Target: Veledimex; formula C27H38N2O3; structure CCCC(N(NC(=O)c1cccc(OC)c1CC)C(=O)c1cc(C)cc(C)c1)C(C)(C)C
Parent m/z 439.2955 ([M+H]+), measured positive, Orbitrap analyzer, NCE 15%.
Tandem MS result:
163.0755 100 C10H11O2+
133.0649 22 C9H9O+
327.1707 7 C19H23N2O3+
